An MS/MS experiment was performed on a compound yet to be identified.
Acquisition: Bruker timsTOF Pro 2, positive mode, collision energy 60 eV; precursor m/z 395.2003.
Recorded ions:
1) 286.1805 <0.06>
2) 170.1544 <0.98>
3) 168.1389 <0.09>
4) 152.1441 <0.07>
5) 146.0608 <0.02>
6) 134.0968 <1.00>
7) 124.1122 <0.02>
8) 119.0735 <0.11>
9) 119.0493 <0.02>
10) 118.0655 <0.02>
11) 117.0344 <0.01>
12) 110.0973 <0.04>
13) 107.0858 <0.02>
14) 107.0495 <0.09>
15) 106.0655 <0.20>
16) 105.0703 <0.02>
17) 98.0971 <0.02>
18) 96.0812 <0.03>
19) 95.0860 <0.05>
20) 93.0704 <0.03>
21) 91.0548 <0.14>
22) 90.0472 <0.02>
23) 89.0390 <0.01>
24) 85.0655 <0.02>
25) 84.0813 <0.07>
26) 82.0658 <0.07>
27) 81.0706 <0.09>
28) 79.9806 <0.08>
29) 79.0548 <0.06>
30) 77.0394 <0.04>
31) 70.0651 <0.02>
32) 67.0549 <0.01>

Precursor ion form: [M+H]+
What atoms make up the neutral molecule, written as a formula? C20H30N2O4S
Proposed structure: CCNS(=O)(=O)c1ccc(CC(=O)N2CCC(C3CCCOC3)CC2)cc1
